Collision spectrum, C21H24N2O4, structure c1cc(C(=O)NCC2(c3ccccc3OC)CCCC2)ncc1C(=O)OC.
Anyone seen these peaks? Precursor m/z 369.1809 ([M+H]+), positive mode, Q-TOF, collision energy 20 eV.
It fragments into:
strong [30-100%]: 121.065 [C8H9O+] 181.062 [C8H9N2O3+] 369.181 [C21H25N2O4+]
medium [5-30%]: 81.070 [C6H9+] 164.035 [C8H6NO3+] 189.128 [C13H17O+] 261.124 [C14H17N2O3+]
weak [0-5%]: 91.054 [C7H7+]
CCS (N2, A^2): 191.2
